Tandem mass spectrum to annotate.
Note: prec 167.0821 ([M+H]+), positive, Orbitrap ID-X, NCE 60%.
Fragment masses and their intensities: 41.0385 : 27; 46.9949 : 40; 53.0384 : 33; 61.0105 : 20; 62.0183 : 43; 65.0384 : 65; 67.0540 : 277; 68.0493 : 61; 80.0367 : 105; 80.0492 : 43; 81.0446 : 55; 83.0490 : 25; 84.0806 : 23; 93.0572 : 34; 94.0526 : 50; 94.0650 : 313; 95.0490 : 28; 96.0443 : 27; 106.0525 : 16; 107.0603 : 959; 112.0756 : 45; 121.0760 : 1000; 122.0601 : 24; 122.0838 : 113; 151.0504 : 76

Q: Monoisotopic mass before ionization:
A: 166.0742
Q: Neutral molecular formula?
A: C8H10N2O2
Q: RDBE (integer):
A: 5
Q: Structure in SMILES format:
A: CC(C)(C(=O)O)c1cncnc1
